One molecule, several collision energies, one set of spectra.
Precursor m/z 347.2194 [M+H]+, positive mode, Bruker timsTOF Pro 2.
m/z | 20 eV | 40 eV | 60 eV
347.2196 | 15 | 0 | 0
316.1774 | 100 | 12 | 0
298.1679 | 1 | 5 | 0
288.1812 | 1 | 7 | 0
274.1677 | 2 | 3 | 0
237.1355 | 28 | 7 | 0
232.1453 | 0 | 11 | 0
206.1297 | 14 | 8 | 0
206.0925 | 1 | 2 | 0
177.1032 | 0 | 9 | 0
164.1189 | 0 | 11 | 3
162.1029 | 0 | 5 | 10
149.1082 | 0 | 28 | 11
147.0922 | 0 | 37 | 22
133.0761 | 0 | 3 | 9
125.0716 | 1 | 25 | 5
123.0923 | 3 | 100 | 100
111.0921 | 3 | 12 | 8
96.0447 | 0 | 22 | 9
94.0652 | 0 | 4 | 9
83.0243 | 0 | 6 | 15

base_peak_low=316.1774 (C16H22N5O2+); base_peak_high=123.0923 (C7H11N2+)
Formula	C17H26N6O2
Smiles	Cc1noc(CCCNC2CC(=O)N(C)C2c2c(C)nn(C)c2C)n1
